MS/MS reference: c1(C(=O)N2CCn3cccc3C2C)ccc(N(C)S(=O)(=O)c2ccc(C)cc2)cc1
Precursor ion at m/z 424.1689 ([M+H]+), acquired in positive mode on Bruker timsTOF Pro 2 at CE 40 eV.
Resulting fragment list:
288.070	999
133.052	406
132.045	152
105.058	109
176.094	73
91.055	45
175.087	42
155.016	42
139.021	37
168.048	30
331.111	23
CCS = 208.7
